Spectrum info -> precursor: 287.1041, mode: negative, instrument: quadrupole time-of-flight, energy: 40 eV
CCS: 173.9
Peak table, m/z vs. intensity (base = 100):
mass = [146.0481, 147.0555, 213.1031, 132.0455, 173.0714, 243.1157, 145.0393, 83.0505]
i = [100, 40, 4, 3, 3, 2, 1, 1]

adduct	[M-H]-
formula	C15H16N2O4
name	rac-(3aR,6aR)-5-(7-methyl-1,3-benzoxazol-2-yl)-hexahydro-1H-furo[3,4-c]pyrrole-3a-carboxylic acid
smiles	c12oc(N3CC4COCC4(C(=O)O)C3)nc1cccc2C
